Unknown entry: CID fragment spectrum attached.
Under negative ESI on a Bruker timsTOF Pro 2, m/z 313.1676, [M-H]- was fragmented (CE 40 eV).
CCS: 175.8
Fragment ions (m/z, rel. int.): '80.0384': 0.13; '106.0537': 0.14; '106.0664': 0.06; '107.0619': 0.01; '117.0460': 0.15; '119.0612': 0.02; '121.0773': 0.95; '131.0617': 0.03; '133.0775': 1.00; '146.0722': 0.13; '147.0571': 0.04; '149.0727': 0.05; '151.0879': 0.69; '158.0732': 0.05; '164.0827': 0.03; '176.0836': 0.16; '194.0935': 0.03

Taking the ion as [M-H]-, the neutral mass is 313.1676 + 1.0073 = 314.1749 Da.
28 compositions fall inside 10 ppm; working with C17H22N4O2 (+1.9 ppm; RDBE 9).
Interpreting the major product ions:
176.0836 C9H10N3O-, loss of C8H11NO
151.0879 C8H11N2O-, loss of C9H10N2O
133.0775 C8H9N2-, loss of C9H12N2O2
121.0773 C7H9N2-, loss of C10H12N2O2
117.0460 C7H5N2-, loss of C10H16N2O2
Fragmentation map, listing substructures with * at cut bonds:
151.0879 *C1CCCOC1c1ncc[nH]1
133.0775 *NCCc1ncccc1C
121.0773 *NCCc1ncccc1*
117.0460 *NCCc1ncccc1*
So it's Cc1cccnc1CCNC(=O)C1CCCOC1c1ncc[nH]1, which fits C17H22N4O2.
Chiral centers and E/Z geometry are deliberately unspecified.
